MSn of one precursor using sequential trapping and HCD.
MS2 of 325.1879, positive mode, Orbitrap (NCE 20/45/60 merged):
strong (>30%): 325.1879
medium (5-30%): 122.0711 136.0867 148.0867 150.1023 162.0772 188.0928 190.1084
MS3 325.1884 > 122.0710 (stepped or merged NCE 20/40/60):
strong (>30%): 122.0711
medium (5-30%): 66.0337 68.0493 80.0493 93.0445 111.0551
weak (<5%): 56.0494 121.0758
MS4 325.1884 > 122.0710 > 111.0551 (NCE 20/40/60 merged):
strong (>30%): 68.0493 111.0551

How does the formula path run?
C16H21N8+ -(C10H13N5)-> C6H8N3+
Adduct: [M+H]+
Formula: C16H20N8
Smiles: Cc1ccnc(N2CCCN(c3ccc4nnc(C)n4n3)CC2)n1
